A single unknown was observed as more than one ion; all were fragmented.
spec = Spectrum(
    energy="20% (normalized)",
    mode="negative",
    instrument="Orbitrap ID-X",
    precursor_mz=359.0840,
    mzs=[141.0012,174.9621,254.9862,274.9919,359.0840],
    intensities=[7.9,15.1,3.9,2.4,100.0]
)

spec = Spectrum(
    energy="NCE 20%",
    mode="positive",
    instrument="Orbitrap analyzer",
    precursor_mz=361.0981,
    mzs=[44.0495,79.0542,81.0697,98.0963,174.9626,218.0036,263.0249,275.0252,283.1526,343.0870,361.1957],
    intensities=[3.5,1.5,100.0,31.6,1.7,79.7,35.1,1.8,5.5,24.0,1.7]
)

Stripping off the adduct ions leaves 360.0913 from 359.0840 as [M-H]-; 360.0908 from 361.0981 as [M+H]+.
Question: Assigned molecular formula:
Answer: C15H21ClN2O4S
Question: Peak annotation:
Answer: from the [M-H]- precursor, 174.9621 C6H4ClO2S-, 141.0012 C6H5O2S-
Question: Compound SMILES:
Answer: CC(NS(=O)(=O)c1ccc(Cl)cc1)C(=O)NCC1(O)CCCC1
